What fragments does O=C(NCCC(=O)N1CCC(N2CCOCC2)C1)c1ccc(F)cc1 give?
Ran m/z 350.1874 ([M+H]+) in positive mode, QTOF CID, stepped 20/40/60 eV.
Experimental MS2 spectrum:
# m/z,INTENSITY,label
70.066,6,C4H8N+
95.030,17,C6H4F+
100.076,3,C5H10NO+
112.076,6,C6H10NO+
123.024,100,C7H4FO+
124.076,12,C7H10NO+
129.103,13,C6H13N2O+
140.107,2,C8H14NO+
152.051,8,C8H7FNO+
155.082,3,C7H11N2O2+
157.134,39,C8H17N2O+
183.113,10,C9H15N2O2+
194.062,19,C10H9FNO2+
211.144,19,C11H19N2O2+
350.188,91,C18H25FN3O3+
